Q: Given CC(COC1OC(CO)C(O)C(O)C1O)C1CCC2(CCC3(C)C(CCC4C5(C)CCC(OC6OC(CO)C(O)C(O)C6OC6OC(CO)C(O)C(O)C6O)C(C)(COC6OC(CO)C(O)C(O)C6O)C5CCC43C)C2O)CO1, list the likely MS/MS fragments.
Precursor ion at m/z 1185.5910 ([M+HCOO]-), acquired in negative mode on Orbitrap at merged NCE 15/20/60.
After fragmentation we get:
101.0237/100%, 71.0132/92% C3H3O2-, 113.0237/68%, 85.0288/67% C4H5O2-, 83.0132/33% C4H3O2-,
73.0288/30% C3H5O2-
